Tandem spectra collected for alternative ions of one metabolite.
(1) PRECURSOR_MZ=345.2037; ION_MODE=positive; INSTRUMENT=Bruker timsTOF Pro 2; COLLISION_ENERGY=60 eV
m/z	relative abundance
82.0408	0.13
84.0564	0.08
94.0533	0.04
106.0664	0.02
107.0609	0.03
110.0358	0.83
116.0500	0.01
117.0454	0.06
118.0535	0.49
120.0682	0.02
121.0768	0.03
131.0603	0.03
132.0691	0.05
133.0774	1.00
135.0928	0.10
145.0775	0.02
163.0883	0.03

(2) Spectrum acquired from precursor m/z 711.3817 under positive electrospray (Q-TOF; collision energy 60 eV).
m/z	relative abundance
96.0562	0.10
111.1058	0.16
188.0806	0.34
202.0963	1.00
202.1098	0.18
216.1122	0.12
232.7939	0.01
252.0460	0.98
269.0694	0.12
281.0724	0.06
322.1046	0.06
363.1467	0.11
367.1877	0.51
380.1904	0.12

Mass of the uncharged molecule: 344.1964 from 345.2037 as [M+H]+, 344.1962 from 711.3817 as [2M+Na]+.
Elemental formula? C17H24N6O2. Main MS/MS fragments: from the [M+H]+ precursor, 135.0928 C8H11N2+; 133.0774 C8H9N2+; 118.0535 C7H6N2+; 110.0358 C4H4N3O+; 82.0408 C3H4N3+. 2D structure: CC(C)(C)n1nccc1NC(=O)NC1(c2ncccn2)CCOCC1.
